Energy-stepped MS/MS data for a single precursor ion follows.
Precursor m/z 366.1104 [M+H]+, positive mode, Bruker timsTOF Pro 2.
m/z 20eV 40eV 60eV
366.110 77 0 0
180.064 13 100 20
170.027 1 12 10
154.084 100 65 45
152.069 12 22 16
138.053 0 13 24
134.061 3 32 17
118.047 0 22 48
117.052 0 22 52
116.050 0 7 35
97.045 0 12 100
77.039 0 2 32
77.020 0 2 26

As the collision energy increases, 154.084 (C6H11F3N+) gives way to 97.045 (C6H6F+) as the dominant ion.
1. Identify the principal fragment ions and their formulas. 180.064 C7H9F3NO+, 170.027 C7H8NO2S+, 154.084 C6H11F3N+, 152.069 C6H9F3N+, 138.053 C5H7F3N+, 118.047 C5H6F2N+, 117.052 C6H7F2+, 116.050 C8H6N+
2. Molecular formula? C14H18F3N3O3S
3. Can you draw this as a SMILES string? c1cc(CNC(=O)N2CCC(C(F)(F)F)CC2)cc(S(N)(=O)=O)c1
